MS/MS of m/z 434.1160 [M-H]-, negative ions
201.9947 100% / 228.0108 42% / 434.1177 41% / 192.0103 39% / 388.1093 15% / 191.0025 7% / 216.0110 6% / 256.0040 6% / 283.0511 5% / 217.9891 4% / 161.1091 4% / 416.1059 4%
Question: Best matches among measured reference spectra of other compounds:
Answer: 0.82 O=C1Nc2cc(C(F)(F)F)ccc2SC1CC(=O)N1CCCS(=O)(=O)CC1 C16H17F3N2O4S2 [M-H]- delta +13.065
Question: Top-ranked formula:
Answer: C21H20F3N3O2S
Question: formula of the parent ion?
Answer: C21H19F3N3O2S-
Question: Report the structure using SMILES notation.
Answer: c1cccc(N2CCN(C(=O)CC3Sc4ccc(C(F)(F)F)cc4NC3=O)CC2)c1
Question: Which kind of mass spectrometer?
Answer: Bruker timsTOF Pro 2
Question: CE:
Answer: 40 eV
Question: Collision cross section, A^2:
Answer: 198.0
